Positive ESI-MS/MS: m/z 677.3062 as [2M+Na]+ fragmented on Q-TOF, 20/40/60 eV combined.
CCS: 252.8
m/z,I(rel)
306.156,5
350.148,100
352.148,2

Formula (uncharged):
C18H21N3O3
MS2 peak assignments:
350.148 C18H21N3NaO3+
2D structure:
Cc1cccc(C2CC2C(=O)N2CCC(c3n[nH]c(=O)o3)CC2)c1
